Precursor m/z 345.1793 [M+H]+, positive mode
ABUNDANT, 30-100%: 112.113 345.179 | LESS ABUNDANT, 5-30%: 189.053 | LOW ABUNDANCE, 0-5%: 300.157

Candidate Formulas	C17H23F3N2O2 (+2.5 ppm), C9H22F2N8O4 (-3.4 ppm), C17H29ClN2OS (+9.0 ppm); 51 CHNOPSFCl formulas within 10 ppm
Formula	C17H23F3N2O2
Fragments	189.053 C9H8F3O+, 112.113 C7H14N+
Name	3,3-dimethyl-N-{[4-(2,2,2-trifluoroethoxy)phenyl]methyl}piperidine-2-carboxamide
Smiles	CC1(C)CCCNC1C(=O)NCc1ccc(OCC(F)(F)F)cc1
Instrument	Bruker timsTOF Pro 2
Collision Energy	20 eV
Ccs	186.3
